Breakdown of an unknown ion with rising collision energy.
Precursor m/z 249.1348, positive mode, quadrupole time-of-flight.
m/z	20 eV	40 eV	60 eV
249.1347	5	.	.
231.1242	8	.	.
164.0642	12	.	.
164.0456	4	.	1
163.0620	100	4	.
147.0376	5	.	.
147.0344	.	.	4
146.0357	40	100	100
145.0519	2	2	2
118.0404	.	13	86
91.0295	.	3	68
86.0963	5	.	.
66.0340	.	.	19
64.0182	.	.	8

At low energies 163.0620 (C7H7N4O+) dominates the spectrum; 146.0357 (C7H4N3O+) does so at high energies.
Adduct: [M+H]+
Fragments: 163.0620 C7H7N4O+; 146.0357 C7H4N3O+; 118.0404 C6H4N3+; 66.0340 C4H4N+
Formula: C12H16N4O2
Smiles: c1(C(=O)NC(C)(C)C(C)O)cn2cccnc2n1
